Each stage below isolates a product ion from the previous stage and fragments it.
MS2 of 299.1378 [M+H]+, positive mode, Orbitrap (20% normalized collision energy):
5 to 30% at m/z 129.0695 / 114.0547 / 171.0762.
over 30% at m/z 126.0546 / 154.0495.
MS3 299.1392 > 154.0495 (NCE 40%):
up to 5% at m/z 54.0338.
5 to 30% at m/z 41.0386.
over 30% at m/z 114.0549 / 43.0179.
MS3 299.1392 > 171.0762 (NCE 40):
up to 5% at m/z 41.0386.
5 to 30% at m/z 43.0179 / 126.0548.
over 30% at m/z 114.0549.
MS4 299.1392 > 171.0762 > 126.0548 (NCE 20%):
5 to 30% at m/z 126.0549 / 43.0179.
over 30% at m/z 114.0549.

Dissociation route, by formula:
C17H19N2O3+ -(C10H11N)-> C7H8NO3+
C17H19N2O3+ -(C10H8)-> C7H11N2O3+ -(CH3NO)-> C6H8NO2+
1. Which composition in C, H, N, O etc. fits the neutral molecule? C17H18N2O3
2. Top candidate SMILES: Cc1cc(COCC(=O)N2C3CCC2c2ccccc23)no1
